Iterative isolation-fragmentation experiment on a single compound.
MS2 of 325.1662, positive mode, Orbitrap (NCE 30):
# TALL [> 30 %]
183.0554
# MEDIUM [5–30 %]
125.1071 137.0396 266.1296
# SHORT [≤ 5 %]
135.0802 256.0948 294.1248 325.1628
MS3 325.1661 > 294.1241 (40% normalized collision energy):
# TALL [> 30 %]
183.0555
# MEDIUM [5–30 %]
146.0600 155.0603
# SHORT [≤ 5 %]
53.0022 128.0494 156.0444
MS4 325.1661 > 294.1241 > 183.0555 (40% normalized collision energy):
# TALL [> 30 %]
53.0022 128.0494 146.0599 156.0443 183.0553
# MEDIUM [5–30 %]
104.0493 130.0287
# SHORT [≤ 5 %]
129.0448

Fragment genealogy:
C18H21N4O2+ -(CH5N)-> C17H16N3O2+ -(C6H9NO)-> C11H7N2O+
Question: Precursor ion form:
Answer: [M+H]+
Question: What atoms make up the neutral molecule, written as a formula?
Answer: C18H20N4O2
Question: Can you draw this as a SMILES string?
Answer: CNC(=O)C1CCCN(C(=O)c2cncnc2-c2ccccc2)C1
